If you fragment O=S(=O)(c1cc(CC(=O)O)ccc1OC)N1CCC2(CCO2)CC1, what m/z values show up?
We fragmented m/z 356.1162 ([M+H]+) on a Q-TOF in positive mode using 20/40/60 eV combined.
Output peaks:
[77.039, 208] [C6H5+]
[79.055, 257] [C6H7+]
[89.039, 174] [C7H5+]
[91.055, 299] [C7H7+]
[107.050, 170] [C7H7O+]
[135.045, 182] [C8H7O2+]
[229.018, 999] [C9H9O5S+]
[258.044, 768] [C10H12NO5S+]
